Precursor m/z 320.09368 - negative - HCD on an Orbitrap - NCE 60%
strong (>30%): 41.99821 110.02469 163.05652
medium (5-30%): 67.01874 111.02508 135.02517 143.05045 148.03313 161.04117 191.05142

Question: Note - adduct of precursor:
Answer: [M-H]-
Question: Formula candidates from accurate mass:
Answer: C12H15N7O2S (+0.5 ppm), C16H16FNO5 (-0.9 ppm), C17H17F2NOS (+3.3 ppm), C13H17F2NO6 (-4.5 ppm), C7H15F4N7OS (+4.6 ppm); 27 CHNOPSFCl formulas within 5 ppm
Question: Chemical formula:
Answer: C16H16FNO5
Question: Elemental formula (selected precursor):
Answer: C16H15FNO5-
Question: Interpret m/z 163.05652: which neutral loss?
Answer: C6H7NO4
Question: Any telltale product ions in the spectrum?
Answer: 41.99821 = cyanate
Question: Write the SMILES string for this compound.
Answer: CC(CC(=O)O)NC(=O)c1ccc(COc2ccc(F)cc2)o1
